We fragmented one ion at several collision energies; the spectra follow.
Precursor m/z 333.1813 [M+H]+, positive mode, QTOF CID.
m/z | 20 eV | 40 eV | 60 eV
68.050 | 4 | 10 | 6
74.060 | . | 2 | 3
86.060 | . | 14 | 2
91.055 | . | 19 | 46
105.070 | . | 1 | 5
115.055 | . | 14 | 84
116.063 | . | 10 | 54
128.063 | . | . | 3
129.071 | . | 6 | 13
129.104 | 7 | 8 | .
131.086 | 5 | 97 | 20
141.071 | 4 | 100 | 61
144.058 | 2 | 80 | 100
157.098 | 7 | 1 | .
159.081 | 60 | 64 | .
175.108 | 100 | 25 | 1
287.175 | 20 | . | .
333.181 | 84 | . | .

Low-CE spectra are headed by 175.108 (C7H15N2O3+); high-CE spectra are headed by 144.058 (C10H8O+).
1. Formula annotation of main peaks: 287.175 C17H23N2O2+; 175.108 C7H15N2O3+; 159.081 C11H11O+; 144.058 C10H8O+; 141.071 C11H9+; 131.086 C10H11+; 129.071 C10H9+; 116.063 C9H8+
2. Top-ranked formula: C18H24N2O4
3. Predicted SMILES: Cc1ccccc1C1CC1C(=O)N1CC(O)C(N(C)CC(=O)O)C1
